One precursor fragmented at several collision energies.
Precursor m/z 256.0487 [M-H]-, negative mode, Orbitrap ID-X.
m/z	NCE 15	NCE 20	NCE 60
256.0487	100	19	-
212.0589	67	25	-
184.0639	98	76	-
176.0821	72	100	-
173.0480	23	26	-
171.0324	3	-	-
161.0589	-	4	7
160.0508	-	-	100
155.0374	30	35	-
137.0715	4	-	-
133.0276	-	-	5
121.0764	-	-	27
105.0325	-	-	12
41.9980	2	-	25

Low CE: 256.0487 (C10H11ClN3O3-) most intense. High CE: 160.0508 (C8H6N3O-) most intense.
- Deduce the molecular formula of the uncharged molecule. C10H12ClN3O3
- Which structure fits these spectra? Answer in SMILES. CC(C)c1ncc(Cl)c(C(=O)NCC(=O)O)n1
